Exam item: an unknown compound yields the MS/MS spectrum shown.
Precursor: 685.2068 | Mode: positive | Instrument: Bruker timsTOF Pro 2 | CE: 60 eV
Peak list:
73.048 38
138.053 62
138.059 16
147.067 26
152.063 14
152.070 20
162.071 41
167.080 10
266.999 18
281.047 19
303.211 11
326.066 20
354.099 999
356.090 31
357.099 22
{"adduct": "[2M+Na]+", "formula": "C14H21NO6S", "smiles": "CCOC(=O)C(C)N(C)S(=O)(=O)c1cc(OC)ccc1OC"}
